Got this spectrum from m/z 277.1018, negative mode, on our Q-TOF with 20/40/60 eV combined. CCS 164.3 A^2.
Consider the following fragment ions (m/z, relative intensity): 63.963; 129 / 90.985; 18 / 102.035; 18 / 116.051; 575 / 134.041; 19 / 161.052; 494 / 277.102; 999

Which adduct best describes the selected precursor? [M-H]-. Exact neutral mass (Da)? 278.1089. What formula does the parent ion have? C14H17N2O2S-. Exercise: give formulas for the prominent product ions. 161.052 C6H11NO2S-; 116.051 C8H6N-; 63.963 O2S-. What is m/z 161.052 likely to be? C6H11NO2S-. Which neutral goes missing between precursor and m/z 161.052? C8H6N. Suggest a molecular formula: C14H18N2O2S. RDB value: 7. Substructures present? nitrile, sulfonamide, benzene ring. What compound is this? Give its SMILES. C1(NS(=O)(=O)Cc2ccccc2C#N)CCCCC1.
